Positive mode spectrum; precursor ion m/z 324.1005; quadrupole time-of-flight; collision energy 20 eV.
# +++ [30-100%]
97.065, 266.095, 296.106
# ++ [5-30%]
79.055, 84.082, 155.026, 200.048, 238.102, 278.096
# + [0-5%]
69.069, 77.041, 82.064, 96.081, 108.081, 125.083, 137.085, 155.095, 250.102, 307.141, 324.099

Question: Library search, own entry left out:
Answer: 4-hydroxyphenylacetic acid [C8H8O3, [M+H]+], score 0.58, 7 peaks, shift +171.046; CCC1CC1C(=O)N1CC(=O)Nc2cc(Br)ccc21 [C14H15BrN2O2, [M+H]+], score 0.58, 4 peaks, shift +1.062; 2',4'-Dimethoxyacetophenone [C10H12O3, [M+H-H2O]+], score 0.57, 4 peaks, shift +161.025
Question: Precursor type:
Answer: [M+H-NH3]+
Question: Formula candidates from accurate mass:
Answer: C16H21ClN2O4 (+2.3 ppm), C18H12N8 (+3.8 ppm), C16H21ClF4O (-5.7 ppm); 71 CHNOPSFCl formulas within 10 ppm
Question: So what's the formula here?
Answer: C16H21ClN2O4
Question: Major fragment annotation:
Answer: 296.106 C15H19ClNO3+, 266.095 C14H17ClNO2+, 200.048 C9H11ClNO2+, 155.026 C8H8ClO+, 97.065 C6H9O+
Question: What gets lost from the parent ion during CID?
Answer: CO (carbon monoxide) to 296.106
Question: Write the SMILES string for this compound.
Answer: Cc1cc(Cl)ccc1OCC(=O)NCC1(C(N)=O)CCOCC1
